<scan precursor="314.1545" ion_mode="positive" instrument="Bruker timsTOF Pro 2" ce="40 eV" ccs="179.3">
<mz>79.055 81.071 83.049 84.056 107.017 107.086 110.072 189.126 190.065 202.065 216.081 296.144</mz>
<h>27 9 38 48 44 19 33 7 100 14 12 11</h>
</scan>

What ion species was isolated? [M+H]+. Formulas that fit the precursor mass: C14H21ClFN5 (+0.9 ppm), C12H17F2N7O (+3.1 ppm), C14H23N3O3S (+3.9 ppm), C14H23F4NS (-4.8 ppm), C15H24NO4P (+9.4 ppm); 34 CHNOPSFCl formulas within 10 ppm. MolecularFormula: C14H23N3O3S. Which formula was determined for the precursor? C14H24N3O3S+. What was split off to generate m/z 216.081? C6H10O. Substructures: amide; sulfone; pyrazole. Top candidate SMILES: CS(=O)(=O)CCn1ccc(NC(=O)CCC2CCCC2)n1.
